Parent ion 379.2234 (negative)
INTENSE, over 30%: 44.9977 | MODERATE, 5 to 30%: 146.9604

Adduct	[M+HCOO]-
Formula	C19H30N2O3
Groups	methoxy; urea; benzene ring
Smiles	CCCCOc1ccc(CNC(=O)NC2CCCCC2)cc1OC
Instrument	Orbitrap ID-X
Collision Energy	NCE 60
